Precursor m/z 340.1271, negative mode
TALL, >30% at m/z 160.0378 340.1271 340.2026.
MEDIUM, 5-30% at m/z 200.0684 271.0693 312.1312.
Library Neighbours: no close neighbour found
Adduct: [M-H]-
Neutral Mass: 341.1351
Candidate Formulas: C21H21ClFN (-0.8 ppm), C16H18F3N3O2 (-2.2 ppm), C18H22ClF2NO (-4.2 ppm); 30 CHNOPSFCl formulas within 5 ppm
Formula: C16H18F3N3O2
Fragments: 312.1312 C15H17F3N3O-, 200.0684 C10H9F3N-, 160.0378 C7H5F3N-
Smiles: O=C1CCC(C(=O)N2CCN(c3ccc(C(F)(F)F)cc3)CC2)N1
Instrument: Orbitrap ID-X, MSn scans merged into one pseudo-MS2
Collision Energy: merged NCE 20/30/40/60
